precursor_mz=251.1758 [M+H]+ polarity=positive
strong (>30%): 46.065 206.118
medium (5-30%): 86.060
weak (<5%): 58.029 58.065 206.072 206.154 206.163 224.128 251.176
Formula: C14H22N2O2
Fragments: 206.118 C12H16NO2+, 86.060 C4H8NO+, 46.065 C2H8N+
Neutral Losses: C2H7N (dimethylamine or ethylamine) to 206.118
Groups: tertiary amine, carbamate, benzene ring
Name: rivastigmine
Smiles: CCN(C)C(=O)Oc1cccc(C(C)N(C)C)c1
Instrument: Orbitrap ID-X
Collision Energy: NCE 20
